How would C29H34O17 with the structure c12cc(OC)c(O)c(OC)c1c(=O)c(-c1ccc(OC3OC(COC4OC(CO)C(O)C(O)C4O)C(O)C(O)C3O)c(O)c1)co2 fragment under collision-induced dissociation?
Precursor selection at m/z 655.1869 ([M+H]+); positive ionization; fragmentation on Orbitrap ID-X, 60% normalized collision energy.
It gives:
**above 30% of base peak** 316.058	331.081
**5-30%** 273.039	298.048	301.035	315.050
**below 5%** 168.005	194.021	245.043
